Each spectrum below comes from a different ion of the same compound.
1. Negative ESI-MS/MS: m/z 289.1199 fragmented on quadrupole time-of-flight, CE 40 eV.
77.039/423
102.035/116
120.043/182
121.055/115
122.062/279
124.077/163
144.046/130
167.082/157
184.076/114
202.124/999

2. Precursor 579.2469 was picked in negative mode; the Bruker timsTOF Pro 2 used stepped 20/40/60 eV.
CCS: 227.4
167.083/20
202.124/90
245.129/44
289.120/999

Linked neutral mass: 290.1272 from 289.1199 as [M-H]-; 290.1271 from 579.2469 as [2M-H]-
formula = C15H18N2O4
fragments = from the [2M-H]- precursor, 289.120 C15H17N2O4-, 245.129 C14H17N2O2-, 202.124 C13H16NO-
smiles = NC(=O)CC1CCCCN1C(=O)c1ccc(C(=O)O)cc1
